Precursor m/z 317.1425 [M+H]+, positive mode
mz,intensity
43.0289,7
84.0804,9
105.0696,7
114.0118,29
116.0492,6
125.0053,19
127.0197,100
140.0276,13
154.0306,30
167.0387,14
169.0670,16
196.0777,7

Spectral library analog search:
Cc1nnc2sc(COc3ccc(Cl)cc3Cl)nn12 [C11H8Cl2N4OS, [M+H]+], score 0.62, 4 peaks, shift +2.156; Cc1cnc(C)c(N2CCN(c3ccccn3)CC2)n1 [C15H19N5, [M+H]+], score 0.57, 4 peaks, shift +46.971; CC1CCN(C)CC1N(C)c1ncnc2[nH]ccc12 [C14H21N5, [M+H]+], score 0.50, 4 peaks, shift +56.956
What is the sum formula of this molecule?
C16H20N4OS
Loss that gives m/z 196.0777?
C8H9O
What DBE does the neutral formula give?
9
Which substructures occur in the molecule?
benzene ring
Inferred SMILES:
CCCCc1nnc2sc(COc3ccc(C)c(C)c3)nn12
Instrument:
Orbitrap ID-X
Which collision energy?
NCE 60
